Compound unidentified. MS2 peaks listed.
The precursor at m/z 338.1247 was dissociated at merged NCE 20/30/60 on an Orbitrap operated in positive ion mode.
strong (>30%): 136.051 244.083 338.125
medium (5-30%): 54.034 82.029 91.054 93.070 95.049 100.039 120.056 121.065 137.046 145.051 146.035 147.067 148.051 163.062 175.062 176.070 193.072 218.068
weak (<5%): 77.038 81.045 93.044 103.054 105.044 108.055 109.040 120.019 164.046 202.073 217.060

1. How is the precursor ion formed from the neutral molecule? [M+H]+
2. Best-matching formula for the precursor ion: C17H16N5O3+
3. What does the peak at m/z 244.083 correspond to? C11H10N5O2+
4. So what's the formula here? C17H15N5O3
5. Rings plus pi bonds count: 13
6. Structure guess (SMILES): O=c1c2cnn(CCOc3ccccc3)c2ncn1Cc1ccon1
